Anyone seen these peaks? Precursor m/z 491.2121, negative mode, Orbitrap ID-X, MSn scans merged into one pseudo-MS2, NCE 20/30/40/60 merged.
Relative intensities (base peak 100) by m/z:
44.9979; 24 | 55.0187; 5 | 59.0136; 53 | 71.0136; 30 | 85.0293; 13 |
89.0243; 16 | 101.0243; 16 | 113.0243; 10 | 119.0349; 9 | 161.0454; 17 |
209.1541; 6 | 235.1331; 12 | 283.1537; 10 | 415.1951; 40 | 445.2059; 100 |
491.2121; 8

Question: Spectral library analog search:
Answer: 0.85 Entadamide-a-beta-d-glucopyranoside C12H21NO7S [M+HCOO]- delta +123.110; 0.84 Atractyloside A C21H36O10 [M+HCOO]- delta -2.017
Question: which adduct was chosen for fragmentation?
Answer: [M+HCOO]-
Question: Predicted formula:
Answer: C21H34O10
Question: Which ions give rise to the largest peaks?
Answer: 445.2059 C21H33O10-; 415.1951 C20H31O9-; 59.0136 C2H3O2-
Question: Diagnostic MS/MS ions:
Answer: 113.0243 = hexuronic-acid or hexose ring fragment; 59.0136 = acetate or sugar cross-ring ion
Question: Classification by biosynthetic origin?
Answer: Terpenoids; Sesquiterpenoids
Question: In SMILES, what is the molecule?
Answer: C1(OC(C)(C)C2CCC3(CO)OC(=O)CC3C(C(C)=O)C2)OC(CO)C(O)C(O)C1O
Question: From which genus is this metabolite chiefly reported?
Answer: Atractylodes
